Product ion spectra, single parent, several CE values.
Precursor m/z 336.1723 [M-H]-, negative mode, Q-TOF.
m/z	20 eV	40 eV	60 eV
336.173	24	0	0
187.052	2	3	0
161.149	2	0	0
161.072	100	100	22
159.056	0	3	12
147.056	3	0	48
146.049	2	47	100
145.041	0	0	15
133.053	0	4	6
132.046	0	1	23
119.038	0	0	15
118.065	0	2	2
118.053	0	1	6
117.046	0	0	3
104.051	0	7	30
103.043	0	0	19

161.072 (C9H9N2O-) is most intense at low collision energy but is overtaken by 146.049 (C8H6N2O-) at high collision energy.
Q: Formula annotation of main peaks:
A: 161.072 C9H9N2O-; 159.056 C9H7N2O-; 147.056 C8H7N2O-; 146.049 C8H6N2O-; 145.041 C8H5N2O-; 132.046 C8H6NO-; 119.038 C7H5NO-; 104.051 C7H6N-
Q: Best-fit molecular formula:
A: C20H23N3O2
Q: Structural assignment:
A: Cc1cc(C)n(CC(=O)NC(c2ccccc2)C(C)C)c(=O)c1C#N
